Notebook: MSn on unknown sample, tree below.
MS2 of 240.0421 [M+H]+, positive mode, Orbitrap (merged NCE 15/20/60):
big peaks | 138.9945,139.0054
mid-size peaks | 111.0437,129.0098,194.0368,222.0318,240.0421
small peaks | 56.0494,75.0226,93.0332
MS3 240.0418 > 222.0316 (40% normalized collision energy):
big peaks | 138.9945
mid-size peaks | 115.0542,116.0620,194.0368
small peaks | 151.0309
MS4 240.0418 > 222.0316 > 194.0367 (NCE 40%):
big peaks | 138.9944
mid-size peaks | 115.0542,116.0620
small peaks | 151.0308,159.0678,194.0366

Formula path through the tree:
C11H11ClNO3+ -(H2O)-> C11H9ClNO2+ -(CO)-> C10H9ClNO+
Empirical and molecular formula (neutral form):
C11H10ClNO3
Suggested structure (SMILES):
O=C(NC1(C(=O)O)CC1)c1ccccc1Cl
